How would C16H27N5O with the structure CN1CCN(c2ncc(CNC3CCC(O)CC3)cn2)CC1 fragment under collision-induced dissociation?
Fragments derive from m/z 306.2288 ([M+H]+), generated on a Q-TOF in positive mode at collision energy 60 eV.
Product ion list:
strong (>30%): 136.0872 [C7H10N3+]
medium (5-30%): 68.0501 [C4H6N+] 79.0305 [C4H3N2+] 82.0649 [C5H8N+] 83.0610 [C4H7N2+] 84.0826 [C5H10N+] 92.0506 106.0528 [C6H6N2+] 107.0611 109.0756 122.0718 [C6H8N3+] 135.0798 148.0861 [C8H10N3+] 162.1032 [C9H12N3+]
weak (<5%): 93.0456 [C5H5N2+] 120.0560 [C6H6N3+]
